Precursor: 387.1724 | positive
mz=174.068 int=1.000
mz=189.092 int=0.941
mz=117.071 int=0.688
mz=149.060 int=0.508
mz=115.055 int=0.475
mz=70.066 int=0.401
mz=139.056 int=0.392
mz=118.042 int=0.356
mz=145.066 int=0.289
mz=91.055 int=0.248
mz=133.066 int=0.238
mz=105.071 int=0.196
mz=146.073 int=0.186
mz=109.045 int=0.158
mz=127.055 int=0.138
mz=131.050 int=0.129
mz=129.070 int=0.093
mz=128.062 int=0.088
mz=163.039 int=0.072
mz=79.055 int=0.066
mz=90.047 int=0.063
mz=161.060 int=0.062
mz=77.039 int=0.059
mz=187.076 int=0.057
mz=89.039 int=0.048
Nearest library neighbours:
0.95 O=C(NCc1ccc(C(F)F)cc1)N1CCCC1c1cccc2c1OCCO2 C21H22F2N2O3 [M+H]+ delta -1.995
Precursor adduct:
[M+H]+
Mass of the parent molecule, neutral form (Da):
386.1642
What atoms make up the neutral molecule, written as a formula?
C21H23FN2O4
Degree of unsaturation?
11
What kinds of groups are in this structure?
methoxy; urea; benzene ring; pyrrolidine; aryl fluoride
What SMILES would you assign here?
COc1cc(F)cc(CNC(=O)N2CCCC2c2cccc3c2OCCO3)c1
Library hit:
2-(2,3-dihydro-1,4-benzodioxin-5-yl)-N-[(3-fluoro-5-methoxyphenyl)methyl]pyrrolidine-1-carboxamide
Instrument:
Bruker timsTOF Pro 2
Energy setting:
60 eV
CCS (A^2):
187.7
